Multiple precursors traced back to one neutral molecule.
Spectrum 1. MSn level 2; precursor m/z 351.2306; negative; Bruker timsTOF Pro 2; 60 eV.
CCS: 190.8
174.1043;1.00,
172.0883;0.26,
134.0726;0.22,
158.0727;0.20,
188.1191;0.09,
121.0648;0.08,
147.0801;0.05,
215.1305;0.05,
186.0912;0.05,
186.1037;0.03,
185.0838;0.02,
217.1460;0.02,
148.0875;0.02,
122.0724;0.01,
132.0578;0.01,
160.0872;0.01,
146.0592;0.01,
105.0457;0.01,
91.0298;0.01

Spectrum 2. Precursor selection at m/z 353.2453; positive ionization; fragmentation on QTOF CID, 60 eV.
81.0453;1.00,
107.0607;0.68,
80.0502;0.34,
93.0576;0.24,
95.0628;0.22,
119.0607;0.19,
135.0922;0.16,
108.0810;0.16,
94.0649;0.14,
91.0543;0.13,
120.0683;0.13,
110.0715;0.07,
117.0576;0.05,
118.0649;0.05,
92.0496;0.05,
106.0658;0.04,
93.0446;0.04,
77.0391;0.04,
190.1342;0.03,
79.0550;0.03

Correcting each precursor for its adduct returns 352.2379 from 351.2306 as [M-H]-, 352.2380 from 353.2453 as [M+H]+.
formula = C20H28N6
fragments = from the [M-H]- precursor, 188.1191 C11H14N3-; 174.1043 C10H12N3-; 172.0883 C10H10N3-; 158.0727 C9H8N3-; 134.0726 C7H8N3-
smiles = c1cc(CN2CC(c3nc(C4CC4)n[nH]3)C(C3CC3)C2)n(CC2CC2)n1
